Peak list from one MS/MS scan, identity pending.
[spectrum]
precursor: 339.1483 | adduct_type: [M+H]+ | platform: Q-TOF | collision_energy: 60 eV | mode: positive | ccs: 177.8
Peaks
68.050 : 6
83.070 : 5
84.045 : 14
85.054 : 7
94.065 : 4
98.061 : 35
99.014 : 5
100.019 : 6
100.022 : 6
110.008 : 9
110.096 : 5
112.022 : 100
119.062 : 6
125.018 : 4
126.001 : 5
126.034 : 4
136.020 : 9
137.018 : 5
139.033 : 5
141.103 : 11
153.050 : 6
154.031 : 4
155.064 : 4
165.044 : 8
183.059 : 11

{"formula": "C15H22N4O3S", "smiles": "NC(=O)C1CCCN(C(=O)CN2CCOC(c3nccs3)C2)C1"}
